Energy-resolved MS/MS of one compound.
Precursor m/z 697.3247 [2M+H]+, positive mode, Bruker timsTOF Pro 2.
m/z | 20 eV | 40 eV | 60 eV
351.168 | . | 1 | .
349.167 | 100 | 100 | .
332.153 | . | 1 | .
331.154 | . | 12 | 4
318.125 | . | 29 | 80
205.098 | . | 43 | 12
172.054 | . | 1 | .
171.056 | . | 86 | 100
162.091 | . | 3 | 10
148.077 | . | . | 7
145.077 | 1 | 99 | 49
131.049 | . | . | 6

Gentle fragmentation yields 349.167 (C20H21N4O2+) as the main ion, while stronger fragmentation makes 171.056 (C10H7N2O+) the main ion.
- Main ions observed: 349.167 C20H21N4O2+, 331.154 C20H19N4O+, 318.125 C19H16N3O2+, 205.098 C11H13N2O2+, 171.056 C10H7N2O+, 162.091 C10H12NO+, 145.077 C9H9N2+
- Chemical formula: C20H20N4O2
- Tentative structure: c1(CCNC(=O)c2c[nH]nc2-c2ccccc2)cccc(C(=O)NC)c1
